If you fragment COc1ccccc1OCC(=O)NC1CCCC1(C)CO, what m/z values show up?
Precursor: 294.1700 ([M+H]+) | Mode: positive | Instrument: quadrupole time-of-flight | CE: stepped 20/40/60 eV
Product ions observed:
High (above 30% of base peak): 122.037 137.060 182.082 95.086 294.171 276.160 121.029
Mid (5-30%): 112.113
CCS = 165.6
